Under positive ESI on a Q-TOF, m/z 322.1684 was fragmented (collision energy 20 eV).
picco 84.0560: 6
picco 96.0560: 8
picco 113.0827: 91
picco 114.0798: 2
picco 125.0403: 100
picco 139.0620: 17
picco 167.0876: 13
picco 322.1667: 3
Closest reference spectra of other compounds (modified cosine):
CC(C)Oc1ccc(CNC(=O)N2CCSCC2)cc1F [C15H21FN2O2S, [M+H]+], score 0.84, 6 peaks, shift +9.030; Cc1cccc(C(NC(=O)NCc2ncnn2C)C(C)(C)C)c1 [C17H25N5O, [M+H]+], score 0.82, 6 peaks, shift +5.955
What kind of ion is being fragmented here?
[M+H]+
Composition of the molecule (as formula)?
C15H20FN5O2
Q: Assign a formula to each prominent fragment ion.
167.0876 C10H12FO+; 139.0620 C5H7N4O+; 125.0403 C7H6FO+; 113.0827 C4H9N4+; 96.0560 C4H6N3+; 84.0560 C3H6N3+
Resolved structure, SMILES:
CC(C)Oc1ccc(CNC(=O)NCc2ncnn2C)cc1F
